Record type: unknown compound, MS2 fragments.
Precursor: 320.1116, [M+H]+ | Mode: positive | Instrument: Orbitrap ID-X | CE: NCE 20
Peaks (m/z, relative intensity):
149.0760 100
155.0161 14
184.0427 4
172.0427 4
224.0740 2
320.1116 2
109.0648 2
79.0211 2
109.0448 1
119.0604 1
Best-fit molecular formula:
C17H18FNO2S
Report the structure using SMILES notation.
Cc1ccc(S(=O)(=O)N2CCCC2c2ccc(F)cc2)cc1
Annotated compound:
Ro 67-7476
